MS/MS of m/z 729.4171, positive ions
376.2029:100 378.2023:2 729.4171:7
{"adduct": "[2M+Na]+", "formula": "C18H31N3O2S", "instrument": "Bruker timsTOF Pro 2", "collision_energy": "20 eV", "ccs": "267.4"}
